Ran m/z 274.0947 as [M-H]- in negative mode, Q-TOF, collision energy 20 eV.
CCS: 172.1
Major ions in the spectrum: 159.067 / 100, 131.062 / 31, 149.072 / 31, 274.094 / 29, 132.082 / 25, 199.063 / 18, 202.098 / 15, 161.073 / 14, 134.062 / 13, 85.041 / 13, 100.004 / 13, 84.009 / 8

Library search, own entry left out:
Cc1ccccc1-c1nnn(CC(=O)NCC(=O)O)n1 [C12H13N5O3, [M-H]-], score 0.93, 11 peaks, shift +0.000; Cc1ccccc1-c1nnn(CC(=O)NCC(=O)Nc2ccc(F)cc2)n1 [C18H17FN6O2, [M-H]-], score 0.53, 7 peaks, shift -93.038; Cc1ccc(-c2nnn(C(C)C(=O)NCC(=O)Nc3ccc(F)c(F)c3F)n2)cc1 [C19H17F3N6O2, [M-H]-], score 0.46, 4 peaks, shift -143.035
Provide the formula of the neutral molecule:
C12H13N5O3
For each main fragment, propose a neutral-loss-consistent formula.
199.063 C10H7N4O-, 159.067 C8H7N4-, 100.004 C3H2NO3-
Report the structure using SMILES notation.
Cc1ccc(-c2nnn(CC(=O)NCC(=O)O)n2)cc1
